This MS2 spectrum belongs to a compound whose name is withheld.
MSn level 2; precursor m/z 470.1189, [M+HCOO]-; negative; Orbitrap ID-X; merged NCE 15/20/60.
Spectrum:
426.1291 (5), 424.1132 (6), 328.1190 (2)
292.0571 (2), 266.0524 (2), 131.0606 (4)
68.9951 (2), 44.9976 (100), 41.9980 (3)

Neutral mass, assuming [M+HCOO]-: 470.1189 - 44.9982 = 425.1207 Da.
Taking C20H14F3N7O from the 104 candidates at 5 ppm (-1.2 ppm error, RDBE 16).
Fragment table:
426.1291 C20H15F3N7O-, loss of CO2
424.1132 C20H13F3N7O-, loss of formic acid from the adduct (CH2O2)
41.9980 CNO-, loss of C20H15F3N6O2; cyanate
Thus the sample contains 4-[5-[1-(4-methylphenyl)-1H-tetraazol-5-yl]-4-(trifluoromethyl)-2-pyrimidinyl]benzamide (C20H14F3N7O), drawn as Cc1ccc(-n2nnnc2-c2cnc(-c3ccc(C(N)=O)cc3)nc2C(F)(F)F)cc1.
